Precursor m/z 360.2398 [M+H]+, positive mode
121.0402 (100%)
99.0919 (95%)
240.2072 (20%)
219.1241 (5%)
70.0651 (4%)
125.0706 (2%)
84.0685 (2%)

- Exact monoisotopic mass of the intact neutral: 359.2321
- Formula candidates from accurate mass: C19H29N5O2 (+1.1 ppm), C17H34N3O3P (-3.5 ppm), C18H34ClN3O2 (-4.0 ppm), C14H29F4N5O (+4.7 ppm), C19H34FNO2S (+8.6 ppm); 19 CHNOPSFCl formulas within 10 ppm
- MolecularFormula: C19H29N5O2
- Candidate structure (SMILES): CC1CCCC(NC(=O)CN2CCN(C(=O)Nc3cccnc3)CC2)C1
- MS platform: Bruker timsTOF Pro 2
- Collision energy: 40 eV
- Collision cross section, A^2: 192.3
